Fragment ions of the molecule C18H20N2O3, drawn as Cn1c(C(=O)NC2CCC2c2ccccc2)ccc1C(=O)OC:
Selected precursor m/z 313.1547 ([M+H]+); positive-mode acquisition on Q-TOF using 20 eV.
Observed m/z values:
large:
166.050
medium:
105.070 131.086 140.071 313.155
small:
108.045
